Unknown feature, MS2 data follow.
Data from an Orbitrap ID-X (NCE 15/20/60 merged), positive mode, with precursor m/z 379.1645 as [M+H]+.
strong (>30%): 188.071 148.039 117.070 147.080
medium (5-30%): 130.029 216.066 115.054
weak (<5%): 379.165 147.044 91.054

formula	C22H22N2O4
groups	amide; imide; benzene ring
smiles	CC(C)(C(=O)NCc1cccc2c1CCOC2)N1C(=O)c2ccccc2C1=O
